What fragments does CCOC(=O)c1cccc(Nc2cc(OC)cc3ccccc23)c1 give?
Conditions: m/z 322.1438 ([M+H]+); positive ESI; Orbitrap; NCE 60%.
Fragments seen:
[158.0725:100]  [233.0840:19]  [143.0490:17]  [115.0541:15]  [217.0889:15]  [218.0968:10]  [173.0837:10]  [205.0889:8]  [128.0619:7]  [263.0947:5]  [294.1133:5]  [248.1073:5]  [262.0864:5]  [279.0898:4]  [216.0813:4]  [206.0966:4]
